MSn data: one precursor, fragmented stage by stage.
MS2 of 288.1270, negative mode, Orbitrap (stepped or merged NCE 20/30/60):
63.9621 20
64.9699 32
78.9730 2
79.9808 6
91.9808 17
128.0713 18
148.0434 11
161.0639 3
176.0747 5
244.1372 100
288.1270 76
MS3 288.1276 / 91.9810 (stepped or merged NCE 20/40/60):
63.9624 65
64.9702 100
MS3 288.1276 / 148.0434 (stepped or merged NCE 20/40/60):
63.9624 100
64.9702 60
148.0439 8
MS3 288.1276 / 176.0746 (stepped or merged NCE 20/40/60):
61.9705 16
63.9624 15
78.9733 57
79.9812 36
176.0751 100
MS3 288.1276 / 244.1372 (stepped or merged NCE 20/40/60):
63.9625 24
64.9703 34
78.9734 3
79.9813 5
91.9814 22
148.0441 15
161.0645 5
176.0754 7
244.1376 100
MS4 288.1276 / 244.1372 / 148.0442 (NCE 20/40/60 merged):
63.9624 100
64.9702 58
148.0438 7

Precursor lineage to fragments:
C13H22NO4S-, minus C12H20O2 gives CH2NO2S-
C13H22NO4S-, minus C8H12O2 gives C5H10NO2S-
C13H22NO4S-, minus C6H8O2 gives C7H14NO2S-
C13H22NO4S-, minus CO2 gives C12H22NO2S-, minus C7H12 gives C5H10NO2S-
Question: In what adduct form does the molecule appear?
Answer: [M-H]-
Question: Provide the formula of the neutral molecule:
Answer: C13H23NO4S
Question: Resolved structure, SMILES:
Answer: CC1CN(S(=O)(=O)CC2CCCCC2)CC1C(=O)O
